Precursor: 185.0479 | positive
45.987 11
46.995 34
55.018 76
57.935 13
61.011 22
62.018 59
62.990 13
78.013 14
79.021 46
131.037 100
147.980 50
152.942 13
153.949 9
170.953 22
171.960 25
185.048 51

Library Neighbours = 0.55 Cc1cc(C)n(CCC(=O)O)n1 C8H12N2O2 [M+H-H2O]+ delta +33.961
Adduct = [M+H-H2O]+
Formula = C8H11ClN2O2
Fragments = 131.037 C5H8ClN2+, 55.018 C3H3O+
Smiles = Cc1nn(CCC(=O)O)c(C)c1Cl
Instrument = Orbitrap ID-X
Collision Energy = NCE 20/30/60 merged
